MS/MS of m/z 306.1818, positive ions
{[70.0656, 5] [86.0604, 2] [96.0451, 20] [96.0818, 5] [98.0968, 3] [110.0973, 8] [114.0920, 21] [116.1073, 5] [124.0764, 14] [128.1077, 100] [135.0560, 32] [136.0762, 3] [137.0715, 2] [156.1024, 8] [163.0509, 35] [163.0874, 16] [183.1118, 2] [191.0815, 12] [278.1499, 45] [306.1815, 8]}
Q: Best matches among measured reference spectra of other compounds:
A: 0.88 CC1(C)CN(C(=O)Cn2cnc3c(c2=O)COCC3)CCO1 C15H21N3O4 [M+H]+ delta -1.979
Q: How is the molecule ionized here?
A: [M+H]+
Q: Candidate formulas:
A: C9H23N9OS (-0.3 ppm), C16H23N3O3 (+1.9 ppm), C14H20FN7 (-6.2 ppm); 16 CHNOPSFCl formulas within 10 ppm
Q: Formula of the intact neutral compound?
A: C16H23N3O3
Q: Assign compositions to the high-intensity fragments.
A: 278.1499 C14H20N3O3+, 163.0509 C8H7N2O2+, 135.0560 C7H7N2O+, 128.1077 C7H14NO+, 114.0920 C6H12NO+
Q: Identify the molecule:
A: 6-cyclobutyl-3-[2-(2,6-dimethylmorpholin-4-yl)-2-oxoethyl]-3,4-dihydropyrimidin-4-one
Q: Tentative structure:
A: CC1CN(C(=O)Cn2cnc(C3CCC3)cc2=O)CC(C)O1
Q: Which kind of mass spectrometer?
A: Bruker timsTOF Pro 2
Q: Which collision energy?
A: 40 eV
Q: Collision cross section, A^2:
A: 180.2
